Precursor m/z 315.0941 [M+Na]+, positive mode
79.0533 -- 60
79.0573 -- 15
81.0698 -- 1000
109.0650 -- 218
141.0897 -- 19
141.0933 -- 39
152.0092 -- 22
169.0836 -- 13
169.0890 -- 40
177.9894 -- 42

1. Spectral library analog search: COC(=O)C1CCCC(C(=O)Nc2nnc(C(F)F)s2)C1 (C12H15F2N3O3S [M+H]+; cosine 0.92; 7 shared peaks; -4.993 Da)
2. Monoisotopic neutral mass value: 292.1035
3. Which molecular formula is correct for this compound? C12H15F3N2O3
4. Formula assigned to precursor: C12H15F3N2NaO3+
5. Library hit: N-[(5,5-dimethyloxolan-2-yl)methyl]-5-(trifluoromethyl)-1,3-oxazole-4-carboxamide
6. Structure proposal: CC1(C)CCC(CNC(=O)c2ncoc2C(F)(F)F)O1
7. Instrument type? Bruker timsTOF Pro 2
8. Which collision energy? 40 eV
9. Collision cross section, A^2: 166.3
